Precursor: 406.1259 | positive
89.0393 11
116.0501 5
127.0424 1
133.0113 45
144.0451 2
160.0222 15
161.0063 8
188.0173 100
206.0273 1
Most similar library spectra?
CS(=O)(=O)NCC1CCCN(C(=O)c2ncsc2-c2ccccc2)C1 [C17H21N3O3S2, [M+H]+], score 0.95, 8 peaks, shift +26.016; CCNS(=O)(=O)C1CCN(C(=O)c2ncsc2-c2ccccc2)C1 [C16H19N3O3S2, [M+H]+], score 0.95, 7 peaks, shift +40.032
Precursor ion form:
[M+H]+
Determine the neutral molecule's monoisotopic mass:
405.1181
Formula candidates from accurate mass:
C19H23N3O3S2 (+1.3 ppm), C21H21F2NO3S (-5.9 ppm), C15H25ClN5O2PS (+7.7 ppm); 158 CHNOPSFCl formulas within 10 ppm
Molecular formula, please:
C19H23N3O3S2
Which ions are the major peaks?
188.0173 C10H6NOS+, 160.0222 C9H6NS+
Precursor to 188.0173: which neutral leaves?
C9H18N2O2S
What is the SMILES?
O=C(c1ncsc1-c1ccccc1)N1CCC(S(=O)(=O)N2CCCC2)CC1
Which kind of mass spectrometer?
Bruker timsTOF Pro 2
Energy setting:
60 eV
Collision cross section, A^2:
191.6
